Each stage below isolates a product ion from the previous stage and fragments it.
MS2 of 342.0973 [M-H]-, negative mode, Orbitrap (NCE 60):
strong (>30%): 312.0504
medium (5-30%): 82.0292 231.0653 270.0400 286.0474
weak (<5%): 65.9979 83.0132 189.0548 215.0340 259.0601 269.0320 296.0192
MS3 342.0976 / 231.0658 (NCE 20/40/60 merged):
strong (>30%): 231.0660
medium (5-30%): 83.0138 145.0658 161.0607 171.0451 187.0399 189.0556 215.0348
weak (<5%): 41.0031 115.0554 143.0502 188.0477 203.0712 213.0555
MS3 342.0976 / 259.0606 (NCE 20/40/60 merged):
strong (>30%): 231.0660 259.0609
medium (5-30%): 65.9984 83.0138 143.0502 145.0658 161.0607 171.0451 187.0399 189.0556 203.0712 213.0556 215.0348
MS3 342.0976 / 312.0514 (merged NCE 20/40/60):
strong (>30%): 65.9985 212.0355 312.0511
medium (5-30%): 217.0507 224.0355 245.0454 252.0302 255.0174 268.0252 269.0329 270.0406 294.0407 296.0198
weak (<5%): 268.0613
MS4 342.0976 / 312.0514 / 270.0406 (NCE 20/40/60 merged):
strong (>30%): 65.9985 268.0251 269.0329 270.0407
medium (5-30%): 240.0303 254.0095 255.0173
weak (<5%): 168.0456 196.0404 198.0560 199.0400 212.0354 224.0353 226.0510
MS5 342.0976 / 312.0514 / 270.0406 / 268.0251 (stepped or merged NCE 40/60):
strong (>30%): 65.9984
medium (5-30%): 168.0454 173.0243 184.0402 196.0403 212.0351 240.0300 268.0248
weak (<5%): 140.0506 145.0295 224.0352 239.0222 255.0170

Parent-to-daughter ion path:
C18H16NO6-, minus C5H5NO2 gives C13H11O4-
C18H16NO6-, minus C4H5NO gives C14H11O5-
C18H16NO6-, minus C2H6 gives C16H10NO6-, minus C2H2O gives C14H8NO5-, minus H2 gives C14H6NO5-
Suggest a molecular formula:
C18H17NO6
Classification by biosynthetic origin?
Polyketides; Aromatic polyketides
Annotated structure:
CC(=O)c1c(O)c(C)c(O)c2c1OC1=CC(=O)C(=C(C)N)C(=O)C12C
Compound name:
Usenamine A
